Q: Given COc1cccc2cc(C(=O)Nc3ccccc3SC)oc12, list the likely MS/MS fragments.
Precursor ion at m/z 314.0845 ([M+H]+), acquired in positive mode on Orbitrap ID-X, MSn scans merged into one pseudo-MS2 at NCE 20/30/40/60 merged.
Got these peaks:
314.0848[7] C17H16NO3S+
175.0390[100] C10H7O3+
166.0322[3] C8H8NOS+
147.0440[3] C9H7O2+
135.0440[4] C8H7O2+
119.0490[29] C8H7O+
117.0334[15] C8H5O+
104.0256[3] C7H4O+
97.0105[2]
91.0541[8] C7H7+
89.0385[51] C7H5+
76.0307[9] C6H4+
65.0385[13]
63.0229[10]
50.0151[3]
